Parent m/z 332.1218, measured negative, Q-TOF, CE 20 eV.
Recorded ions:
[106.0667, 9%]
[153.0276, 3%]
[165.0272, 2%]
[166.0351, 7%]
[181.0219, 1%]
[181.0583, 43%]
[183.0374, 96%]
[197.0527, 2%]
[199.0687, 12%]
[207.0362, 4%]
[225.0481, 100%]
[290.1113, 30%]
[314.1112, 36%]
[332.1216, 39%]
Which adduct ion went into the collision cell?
[M-H]-
Which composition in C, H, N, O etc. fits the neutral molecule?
C17H17F2N3O2
Inferred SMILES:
CC(=O)Nc1cc(F)c(F)cc1NCC(=O)Nc1ccc(C)cc1
